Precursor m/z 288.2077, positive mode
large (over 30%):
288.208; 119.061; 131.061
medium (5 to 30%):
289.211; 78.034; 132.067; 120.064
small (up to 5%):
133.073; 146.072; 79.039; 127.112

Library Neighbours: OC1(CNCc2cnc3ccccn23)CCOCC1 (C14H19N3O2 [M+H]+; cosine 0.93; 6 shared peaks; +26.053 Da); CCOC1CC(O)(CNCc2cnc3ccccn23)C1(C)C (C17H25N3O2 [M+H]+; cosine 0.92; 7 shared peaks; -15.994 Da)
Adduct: [M+H]+
Neutral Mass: 287.1998
Formula: C17H25N3O
Fragments: 131.061 C8H7N2+, 119.061 C7H7N2+, 78.034 C5H4N+
Smiles: CC(C)(C)C1OCCC1CNCc1cccc2nccn12
Name: {[(2S,3R)-2-tert-butyloxolan-3-yl]methyl}({imidazo[1,2-a]pyridin-5-yl}methyl)amine
Instrument: Bruker timsTOF Pro 2
Collision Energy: stepped 20/40/60 eV
Ccs: 172.2
